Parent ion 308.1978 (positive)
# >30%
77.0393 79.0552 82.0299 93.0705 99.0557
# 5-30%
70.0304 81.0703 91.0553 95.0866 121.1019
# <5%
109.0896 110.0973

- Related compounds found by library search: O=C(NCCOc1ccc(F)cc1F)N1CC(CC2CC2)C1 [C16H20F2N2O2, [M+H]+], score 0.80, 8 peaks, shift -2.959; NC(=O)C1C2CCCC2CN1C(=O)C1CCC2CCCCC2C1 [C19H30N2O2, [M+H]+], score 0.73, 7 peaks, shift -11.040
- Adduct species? [M+H]+
- Which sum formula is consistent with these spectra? C16H25N3O3
- Connectivity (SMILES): CCOC1CC(NC(=O)NCc2ccon2)C12CCCCC2
- Which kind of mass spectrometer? Bruker timsTOF Pro 2
- Energy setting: 60 eV
- CCS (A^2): 168.7
